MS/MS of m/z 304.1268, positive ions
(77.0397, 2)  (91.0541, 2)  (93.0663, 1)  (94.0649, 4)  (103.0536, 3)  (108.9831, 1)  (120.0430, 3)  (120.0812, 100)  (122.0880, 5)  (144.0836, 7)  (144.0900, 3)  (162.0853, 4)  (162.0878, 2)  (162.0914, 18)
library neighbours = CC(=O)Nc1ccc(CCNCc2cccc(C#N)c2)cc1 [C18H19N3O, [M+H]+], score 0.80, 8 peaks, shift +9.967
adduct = [M+H]+
formula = C13H16F3N3O2
diagnostic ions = 91.0541 = benzyl/tropylium
rdbe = 6
smiles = CC(=O)Nc1cccc(C(C)NC(=O)NCC(F)(F)F)c1
instrument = Bruker timsTOF Pro 2
collision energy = 40 eV
ccs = 160.7
